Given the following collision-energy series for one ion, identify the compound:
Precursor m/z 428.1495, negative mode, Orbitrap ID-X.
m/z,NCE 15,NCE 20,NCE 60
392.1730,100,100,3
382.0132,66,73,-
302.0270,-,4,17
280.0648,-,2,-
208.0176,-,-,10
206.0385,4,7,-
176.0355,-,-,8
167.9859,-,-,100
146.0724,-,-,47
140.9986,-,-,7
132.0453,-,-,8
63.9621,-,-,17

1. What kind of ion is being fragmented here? [M+Cl]-
2. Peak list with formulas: 392.1730 C21H22N5O3-, 146.0724 C8H8N3-
3. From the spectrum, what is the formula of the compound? C21H23N5O3
4. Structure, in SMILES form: Cc1c(NC(=O)c2cnc3c(c2)c(C)nn3C)cccc1C(=O)N1CCOCC1
